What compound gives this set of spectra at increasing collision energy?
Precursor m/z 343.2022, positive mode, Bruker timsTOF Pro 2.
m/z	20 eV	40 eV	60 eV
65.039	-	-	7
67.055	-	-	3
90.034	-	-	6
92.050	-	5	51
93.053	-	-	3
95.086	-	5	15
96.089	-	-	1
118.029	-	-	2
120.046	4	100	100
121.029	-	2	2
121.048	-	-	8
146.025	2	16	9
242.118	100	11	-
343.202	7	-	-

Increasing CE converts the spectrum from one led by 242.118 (C15H16NO2+) to one led by 120.046 (C7H6NO+).
{"adduct": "[M+H]+", "formula": "C20H26N2O3", "smiles": "O=C(CC1=CCCCC1)Nc1ccc(C(=O)NC2CCOCC2)cc1"}
